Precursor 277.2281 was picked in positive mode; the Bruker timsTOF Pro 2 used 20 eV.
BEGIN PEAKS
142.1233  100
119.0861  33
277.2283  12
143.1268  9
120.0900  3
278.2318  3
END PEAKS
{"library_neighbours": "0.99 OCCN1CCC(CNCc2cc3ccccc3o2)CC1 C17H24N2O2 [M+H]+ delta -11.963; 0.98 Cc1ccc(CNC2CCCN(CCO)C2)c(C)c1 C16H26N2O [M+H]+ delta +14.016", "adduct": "[M+H]+", "formula": "C17H28N2O", "fragments": "142.1233 C8H16NO+; 119.0861 C9H11+", "rdbe": "5", "smiles": "Cc1ccc(CNCC2CCN(CCO)CC2)c(C)c1"}
